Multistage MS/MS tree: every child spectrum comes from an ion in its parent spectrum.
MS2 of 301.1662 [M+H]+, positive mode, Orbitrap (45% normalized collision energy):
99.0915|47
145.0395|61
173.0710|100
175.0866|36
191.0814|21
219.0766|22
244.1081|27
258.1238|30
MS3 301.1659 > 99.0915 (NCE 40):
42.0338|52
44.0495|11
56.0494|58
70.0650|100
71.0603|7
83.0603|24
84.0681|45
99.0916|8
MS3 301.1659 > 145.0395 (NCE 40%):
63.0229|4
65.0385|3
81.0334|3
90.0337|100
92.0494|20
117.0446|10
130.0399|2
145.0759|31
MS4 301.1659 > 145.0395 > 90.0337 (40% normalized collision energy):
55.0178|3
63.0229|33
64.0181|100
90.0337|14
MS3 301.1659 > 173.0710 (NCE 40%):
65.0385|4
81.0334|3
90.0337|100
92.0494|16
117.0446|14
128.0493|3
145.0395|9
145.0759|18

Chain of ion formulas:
C16H21N4O2+ -(C11H10N2O2)-> C5H11N2+
C16H21N4O2+ -(C8H16N2O)-> C8H5N2O+ -(C2HNO)-> C6H4N+
C16H21N4O2+ -(C6H12N2O)-> C10H9N2O+
Candidate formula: C16H20N4O2
Which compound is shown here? 1-ETHYL-3-(4-METHYLPIPERAZINE-1-CARBONYL)-1,2-DIHYDROQUINOXALIN-2-ONE
Inferred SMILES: CCn1c(=O)c(C(=O)N2CCN(C)CC2)nc2ccccc21
